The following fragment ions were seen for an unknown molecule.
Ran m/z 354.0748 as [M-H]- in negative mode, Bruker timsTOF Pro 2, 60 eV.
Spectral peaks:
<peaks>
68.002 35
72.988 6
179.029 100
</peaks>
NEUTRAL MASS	355.0813
FRAGMENTS	179.029 C8H7N2OS-
FORMULA	C18H17N3OS2
RDBE	12
GROUPS	amide, benzene ring, thiophene
SMILES	CC(C(=O)Nc1nnc(C2(c3ccccc3)CC2)s1)c1cccs1
